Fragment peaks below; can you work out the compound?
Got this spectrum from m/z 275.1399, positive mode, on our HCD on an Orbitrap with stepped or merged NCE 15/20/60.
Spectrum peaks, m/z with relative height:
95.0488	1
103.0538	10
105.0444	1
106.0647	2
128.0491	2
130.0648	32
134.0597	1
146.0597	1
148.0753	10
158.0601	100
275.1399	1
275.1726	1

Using [M+H]+, the arithmetic 275.1399 - 1.0073 gives 274.1326 Da for M.
Candidates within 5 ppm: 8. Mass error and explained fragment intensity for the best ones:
C8H18N8OS +0.7 ppm, 10%
C7H20ClFN6O2 +2.2 ppm, 62%
C15H18N2O3 +3.2 ppm, 100%
C13H20F2N2S +4.0 ppm, 8%
Preferred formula C15H18N2O3 -- +3.2 ppm, RDBE 8, strongest fragment support.
MS2 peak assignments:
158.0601 C10H8NO+, loss of C5H11NO2
130.0648 C9H8N+, loss of C6H11NO3
Structural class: Organic acids and derivatives > Carboxylic acids and derivatives
Final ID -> CC(C)C(NC(=O)c1ccc2ccn(C)c2c1)C(=O)O | C15H18N2O3
